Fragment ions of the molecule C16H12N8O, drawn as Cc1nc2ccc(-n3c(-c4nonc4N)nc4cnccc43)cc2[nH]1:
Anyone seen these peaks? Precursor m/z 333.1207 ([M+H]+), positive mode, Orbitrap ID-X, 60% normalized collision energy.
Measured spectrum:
131.0604 | 55 / 180.0559 | 44 / 221.0826 | 53 / 248.0933 | 61 / 261.1010 | 156 / 273.0887 | 245 / 274.0965 | 238 / 275.1042 | 999.
